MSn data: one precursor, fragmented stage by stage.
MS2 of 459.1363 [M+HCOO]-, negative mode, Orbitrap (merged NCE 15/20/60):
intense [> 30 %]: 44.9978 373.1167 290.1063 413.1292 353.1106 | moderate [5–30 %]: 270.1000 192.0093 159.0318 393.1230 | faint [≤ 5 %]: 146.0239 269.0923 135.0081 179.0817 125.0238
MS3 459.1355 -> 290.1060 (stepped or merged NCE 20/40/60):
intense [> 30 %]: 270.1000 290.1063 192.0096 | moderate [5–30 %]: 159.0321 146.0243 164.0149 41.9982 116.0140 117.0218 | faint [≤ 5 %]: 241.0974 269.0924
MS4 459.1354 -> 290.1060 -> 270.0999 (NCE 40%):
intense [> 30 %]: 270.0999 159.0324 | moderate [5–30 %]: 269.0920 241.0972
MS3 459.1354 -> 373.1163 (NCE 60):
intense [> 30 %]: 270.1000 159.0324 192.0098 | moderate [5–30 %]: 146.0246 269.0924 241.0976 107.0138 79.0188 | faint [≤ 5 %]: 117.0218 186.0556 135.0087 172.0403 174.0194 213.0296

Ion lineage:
C18H21F6N2O5- -(CH4F2O2)-> C17H17F4N2O3-
Molecular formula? C17H20F6N2O3. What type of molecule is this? Benzoic acids and derivatives. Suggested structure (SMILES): O=C(NCC1CCCCN1)c1cc(OCC(F)(F)F)ccc1OCC(F)(F)F. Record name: flecainide.
